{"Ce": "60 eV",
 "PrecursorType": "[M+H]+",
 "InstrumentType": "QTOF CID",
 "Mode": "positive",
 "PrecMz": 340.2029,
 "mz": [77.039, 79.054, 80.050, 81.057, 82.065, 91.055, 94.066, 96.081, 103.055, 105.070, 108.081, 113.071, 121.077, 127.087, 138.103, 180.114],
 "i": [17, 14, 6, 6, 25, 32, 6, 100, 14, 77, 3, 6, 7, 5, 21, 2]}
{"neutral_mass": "339.1947", "precursor_ion": "C20H26N3O2+", "fragments": "105.070 C8H9+; 96.081 C6H10N+; 91.055 C7H7+", "diagnostic_ions": "91.055 = benzyl/tropylium, 77.039 = phenyl", "formula": "C20H25N3O2", "rdbe": "10", "groups": "amide, benzene ring, pyrrolidine", "smiles": "C12CCN(C(=O)CCc3ccccc3)C1(c1nnc(C(C)C)o1)CC2"}
